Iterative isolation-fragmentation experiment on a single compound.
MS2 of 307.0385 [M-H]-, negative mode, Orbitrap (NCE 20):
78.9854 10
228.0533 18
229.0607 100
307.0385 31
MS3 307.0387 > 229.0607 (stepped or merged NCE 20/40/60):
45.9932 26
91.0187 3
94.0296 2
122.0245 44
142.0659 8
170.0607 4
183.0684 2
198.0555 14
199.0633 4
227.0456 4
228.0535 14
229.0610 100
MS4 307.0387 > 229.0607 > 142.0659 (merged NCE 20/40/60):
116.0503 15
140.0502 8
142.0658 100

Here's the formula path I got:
C13H11N2O5S- -(CH2O2S)-> C12H9N2O3-
1. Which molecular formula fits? C13H12N2O5S
2. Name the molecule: nimesulide
3. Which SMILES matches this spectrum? CS(=O)(=O)Nc1ccc([N+](=O)[O-])cc1Oc1ccccc1
